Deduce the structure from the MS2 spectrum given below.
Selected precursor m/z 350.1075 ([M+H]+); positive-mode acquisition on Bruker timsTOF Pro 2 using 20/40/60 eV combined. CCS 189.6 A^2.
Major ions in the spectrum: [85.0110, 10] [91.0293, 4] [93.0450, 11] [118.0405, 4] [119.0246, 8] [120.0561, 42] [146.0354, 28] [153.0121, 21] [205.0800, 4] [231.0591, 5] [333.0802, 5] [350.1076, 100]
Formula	C18H15N5OS
Smiles	Cc1sc(NC(=O)c2ccc3nncn3c2)nc1Cc1ccccc1
